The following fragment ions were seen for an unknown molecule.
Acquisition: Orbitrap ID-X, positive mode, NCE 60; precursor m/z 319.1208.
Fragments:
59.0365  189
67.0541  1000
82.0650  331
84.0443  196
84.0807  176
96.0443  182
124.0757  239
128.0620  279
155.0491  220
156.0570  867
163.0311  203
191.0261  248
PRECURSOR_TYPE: [M+H]+
Formula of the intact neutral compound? C17H19ClN2O2
Annotation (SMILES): NC(CNC(=O)COc1ccc(Cl)c2ccccc12)C1CC1
